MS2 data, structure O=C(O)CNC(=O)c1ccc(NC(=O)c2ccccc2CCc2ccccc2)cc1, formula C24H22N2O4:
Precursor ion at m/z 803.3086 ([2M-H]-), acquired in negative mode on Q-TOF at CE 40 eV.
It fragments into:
Major (over 30%) at m/z 401.150 [C24H21N2O4-].
Moderate (5 to 30%) at m/z 357.162 [C23H21N2O2-].
Minor (up to 5%) at m/z 149.071 [C8H9N2O-].
CCS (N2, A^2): 283.5
